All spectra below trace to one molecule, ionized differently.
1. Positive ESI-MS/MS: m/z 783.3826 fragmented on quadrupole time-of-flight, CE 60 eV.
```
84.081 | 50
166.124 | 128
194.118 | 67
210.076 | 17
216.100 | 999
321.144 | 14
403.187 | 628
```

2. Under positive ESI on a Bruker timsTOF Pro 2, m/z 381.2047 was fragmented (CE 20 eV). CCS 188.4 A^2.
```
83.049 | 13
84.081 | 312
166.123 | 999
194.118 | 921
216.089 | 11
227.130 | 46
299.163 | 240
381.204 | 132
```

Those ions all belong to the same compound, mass 380.1967 from 783.3826 as [2M+Na]+; 380.1974 from 381.2047 as [M+H]+.
Q: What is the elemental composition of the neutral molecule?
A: C20H24N6O2
Q: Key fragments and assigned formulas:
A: from the [2M+Na]+ precursor, 166.124 C10H16NO+; 84.081 C5H10N+
Q: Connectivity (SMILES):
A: Cc1cc(C)n2ncc(-c3noc(C4CCCCN4C(=O)C4CC4C)n3)c2n1
